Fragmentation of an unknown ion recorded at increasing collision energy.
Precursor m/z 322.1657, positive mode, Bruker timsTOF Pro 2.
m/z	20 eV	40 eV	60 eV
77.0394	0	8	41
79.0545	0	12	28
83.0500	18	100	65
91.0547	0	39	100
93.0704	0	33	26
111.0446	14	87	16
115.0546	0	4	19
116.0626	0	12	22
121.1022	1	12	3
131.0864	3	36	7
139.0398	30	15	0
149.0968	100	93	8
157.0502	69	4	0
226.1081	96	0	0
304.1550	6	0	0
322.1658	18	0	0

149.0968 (C10H13O+) is most intense at low collision energy but is overtaken by 91.0547 (C7H7+) at high collision energy.
{"adduct": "[M+H]+", "fragments": "226.1081 C11H16NO4+, 157.0502 C7H9O4+, 149.0968 C10H13O+, 139.0398 C7H7O3+, 131.0864 C10H11+, 121.1022 C9H13+, 116.0626 C9H8+, 115.0546 C9H7+", "formula": "C17H23NO5", "smiles": "C1(O)C(O)C=C(C(=O)N2CCCC2c2ccc(CC)o2)CC1O", "name": "(1R,2S,3R)-5-[2-(5-ethylfuran-2-yl)pyrrolidine-1-carbonyl]cyclohex-4-ene-1,2,3-triol"}
